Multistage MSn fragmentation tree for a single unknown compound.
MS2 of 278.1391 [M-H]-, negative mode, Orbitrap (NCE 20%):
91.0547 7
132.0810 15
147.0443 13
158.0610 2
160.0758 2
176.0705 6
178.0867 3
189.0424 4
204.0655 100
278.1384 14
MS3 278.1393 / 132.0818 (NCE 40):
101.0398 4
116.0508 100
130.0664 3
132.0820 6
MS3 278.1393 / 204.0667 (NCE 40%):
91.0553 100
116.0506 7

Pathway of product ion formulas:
C15H20NO4-, minus C6H10O4 gives C9H10N-
C15H20NO4-, minus C4H10O gives C11H10NO3-
formula: C15H21NO4
class: Organic acids and derivatives / Carboxylic acids and derivatives
smiles: CN(C(=O)OC(C)(C)C)C(Cc1ccccc1)C(=O)O
name: Boc-N-Me-Phe-OH
